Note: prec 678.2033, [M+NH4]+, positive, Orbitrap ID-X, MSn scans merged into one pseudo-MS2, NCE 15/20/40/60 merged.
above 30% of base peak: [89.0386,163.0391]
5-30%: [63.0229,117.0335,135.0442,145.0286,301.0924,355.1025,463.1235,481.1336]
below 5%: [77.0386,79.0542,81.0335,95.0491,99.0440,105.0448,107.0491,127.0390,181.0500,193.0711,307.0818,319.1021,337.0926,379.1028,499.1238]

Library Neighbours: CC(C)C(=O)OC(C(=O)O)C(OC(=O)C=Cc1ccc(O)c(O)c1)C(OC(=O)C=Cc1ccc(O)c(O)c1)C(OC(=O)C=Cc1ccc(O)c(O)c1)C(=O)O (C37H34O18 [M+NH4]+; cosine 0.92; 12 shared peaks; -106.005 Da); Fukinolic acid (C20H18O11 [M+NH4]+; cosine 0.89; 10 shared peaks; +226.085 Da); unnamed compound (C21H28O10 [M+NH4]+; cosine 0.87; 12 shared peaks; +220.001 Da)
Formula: C31H32O16
Fragments: 163.0391 C9H7O3+; 145.0286 C9H5O2+; 135.0442 C8H7O2+; 117.0335 C8H5O+; 89.0386 C7H5+
Class: Pentacarboxylic acids and derivatives
Smiles: CC(O)(CC(=O)O)CC(=O)OC1C(OC(=O)C=Cc2ccc(O)c(O)c2)CC(O)(C(=O)O)CC1OC(=O)C=Cc1ccc(O)c(O)c1
